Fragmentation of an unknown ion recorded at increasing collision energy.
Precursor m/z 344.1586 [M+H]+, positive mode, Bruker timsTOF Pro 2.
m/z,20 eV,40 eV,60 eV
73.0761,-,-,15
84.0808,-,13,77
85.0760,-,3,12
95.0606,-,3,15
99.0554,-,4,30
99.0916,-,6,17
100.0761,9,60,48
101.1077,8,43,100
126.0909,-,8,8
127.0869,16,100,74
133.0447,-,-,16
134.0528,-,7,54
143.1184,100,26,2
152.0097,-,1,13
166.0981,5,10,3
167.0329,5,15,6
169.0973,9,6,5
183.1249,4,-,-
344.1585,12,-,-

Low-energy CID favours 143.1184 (C7H15N2O+), whereas high-energy CID favours 101.1077 (C5H13N2+).
fragments: 166.0981 C8H12N3O+; 143.1184 C7H15N2O+; 127.0869 C6H11N2O+; 101.1077 C5H13N2+; 100.0761 C5H10NO+; 99.0916 C5H11N2+; 99.0554 C4H7N2O+; 95.0606 C5H7N2+
formula: C16H20F3N3O2
smiles: CC(=O)N1CCCN(C(=O)NCCc2cc(F)c(F)c(F)c2)CC1
name: 4-acetyl-N-[2-(3,4,5-trifluorophenyl)ethyl]-1,4-diazepane-1-carboxamide
